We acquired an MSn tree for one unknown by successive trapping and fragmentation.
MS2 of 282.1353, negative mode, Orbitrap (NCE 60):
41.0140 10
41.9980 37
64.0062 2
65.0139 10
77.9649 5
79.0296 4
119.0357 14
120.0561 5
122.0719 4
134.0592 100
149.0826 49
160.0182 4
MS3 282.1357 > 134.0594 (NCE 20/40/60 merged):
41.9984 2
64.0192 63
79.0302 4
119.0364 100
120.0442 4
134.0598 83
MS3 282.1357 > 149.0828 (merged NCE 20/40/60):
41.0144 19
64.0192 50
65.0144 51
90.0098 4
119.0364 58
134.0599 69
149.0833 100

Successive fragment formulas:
C15H16N5O- -(C9H10NO)-> C6H6N4-
C15H16N5O- -(C8H7NO)-> C7H9N4-
1. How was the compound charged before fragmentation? [M-H]-
2. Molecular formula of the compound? C15H17N5O
3. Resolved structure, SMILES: CCc1nn(C)c2n[nH]c(NC(=O)c3ccc(C)cc3)c12
